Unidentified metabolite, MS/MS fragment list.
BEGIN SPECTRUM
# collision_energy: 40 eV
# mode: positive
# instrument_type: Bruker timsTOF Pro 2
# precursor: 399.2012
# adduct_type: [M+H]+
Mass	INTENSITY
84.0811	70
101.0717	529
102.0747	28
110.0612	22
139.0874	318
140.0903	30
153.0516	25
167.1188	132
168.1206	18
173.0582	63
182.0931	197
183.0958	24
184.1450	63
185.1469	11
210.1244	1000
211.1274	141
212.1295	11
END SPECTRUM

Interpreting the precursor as [M+H]+ gives M = 399.2012 - 1.0073, i.e. 398.1939 Da.
Elemental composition C19H25F3N4O2 (+2.4 ppm, RDBE 8), picked from 91 formulas within 10 ppm.
Main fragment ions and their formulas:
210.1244 C10H16N3O2+, loss of C9H10F3N
182.0931 C8H12N3O2+, loss of C11H14F3N
173.0582 C9H8F3+, loss of C10H18N4O2
101.0717 C4H9N2O+, loss of C15H17F3N2O
84.0811 C5H10N+, loss of C14H16F3N3O2; tetrahydropyridinium (piperidine type)
Product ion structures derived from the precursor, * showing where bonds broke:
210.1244 *C(=O)N1CCC(N2CCCNC2=O)CC1
173.0582 *Cc1ccccc1CC(F)(F)F
101.0717 *N1CCCNC1=O
84.0811 *C1CCN(*)CC1
Spectrum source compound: O=C(NCc1ccccc1CC(F)(F)F)N1CCC(N2CCCNC2=O)CC1, C19H25F3N4O2.
